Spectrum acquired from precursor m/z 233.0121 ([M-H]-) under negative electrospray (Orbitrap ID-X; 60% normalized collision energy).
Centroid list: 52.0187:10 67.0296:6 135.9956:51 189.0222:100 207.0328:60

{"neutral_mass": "234.0196", "candidate_formulas": "C11H7ClN2O2 (-1.0 ppm), C9H3FN4O3 (+2.0 ppm), C6H4F2N4O4 (-2.9 ppm), C6H10ClF3N2S (-4.9 ppm); 12 CHNOPSFCl formulas within 5 ppm", "formula": "C11H7ClN2O2", "fragments": "189.0222 C10H6ClN2-", "name": "2-(2-CHLOROPHENYL)PYRIMIDINE-5-CARBOXYLIC ACID", "smiles": "O=C(O)c1cnc(-c2ccccc2Cl)nc1"}
